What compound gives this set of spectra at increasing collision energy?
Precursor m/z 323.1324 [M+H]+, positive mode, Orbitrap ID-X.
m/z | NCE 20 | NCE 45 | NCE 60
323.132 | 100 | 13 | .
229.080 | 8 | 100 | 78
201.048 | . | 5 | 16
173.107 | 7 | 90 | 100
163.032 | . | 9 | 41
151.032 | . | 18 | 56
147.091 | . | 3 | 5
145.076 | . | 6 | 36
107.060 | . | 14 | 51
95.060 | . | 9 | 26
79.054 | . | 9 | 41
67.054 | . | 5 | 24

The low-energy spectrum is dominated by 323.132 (C18H19N4S+), the high-energy spectrum by 173.107 (C11H13N2+).
Question: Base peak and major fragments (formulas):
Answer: 229.080 C13H13N2S+, 201.048 C11H9N2S+, 173.107 C11H13N2+, 163.032 C8H7N2S+, 151.032 C7H7N2S+, 145.076 C9H9N2+, 107.060 C6H7N2+, 95.060 C5H7N2+
Question: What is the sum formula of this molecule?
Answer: C18H18N4S
Question: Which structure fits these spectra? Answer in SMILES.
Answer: c1ccc(N2CC3CCN(c4nc5ccccc5s4)C3C2)nc1
Question: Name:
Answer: 2-[5-(pyridin-2-yl)-octahydropyrrolo[2,3-c]pyrrol-1-yl]-1,3-benzothiazole
